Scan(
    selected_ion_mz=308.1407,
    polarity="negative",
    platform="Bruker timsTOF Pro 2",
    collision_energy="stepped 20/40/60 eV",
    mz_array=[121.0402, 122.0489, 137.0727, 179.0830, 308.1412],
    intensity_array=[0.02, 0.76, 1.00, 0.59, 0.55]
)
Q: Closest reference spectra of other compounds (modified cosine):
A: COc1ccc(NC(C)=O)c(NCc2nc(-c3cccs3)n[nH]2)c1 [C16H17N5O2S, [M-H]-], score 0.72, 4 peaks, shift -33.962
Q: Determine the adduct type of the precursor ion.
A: [M-H]-
Q: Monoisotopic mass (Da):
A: 309.1477
Q: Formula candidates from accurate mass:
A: C9H21FN7O2P (+0.4 ppm), C18H19N3O2 (+0.8 ppm), C13H22F3N3S (-2.2 ppm), C11H16FN9O (+5.8 ppm); 26 CHNOPSFCl formulas within 10 ppm
Q: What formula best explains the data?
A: C18H19N3O2
Q: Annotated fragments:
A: 179.0830 C9H11N2O2-; 137.0727 C7H9N2O-; 122.0489 C6H6N2O-
Q: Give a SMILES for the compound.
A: Cc1cc(=O)n(C)cc1NC(=O)CCc1c[nH]c2ccccc12
